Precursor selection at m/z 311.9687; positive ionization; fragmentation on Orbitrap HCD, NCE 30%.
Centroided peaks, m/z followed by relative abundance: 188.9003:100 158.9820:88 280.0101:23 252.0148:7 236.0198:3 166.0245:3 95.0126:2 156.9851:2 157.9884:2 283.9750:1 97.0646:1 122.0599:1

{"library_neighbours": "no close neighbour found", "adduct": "[M+H-H2O]+", "formula": "C12H12BrNO3S", "precursor_ion": "C12H11BrNO2S+"}
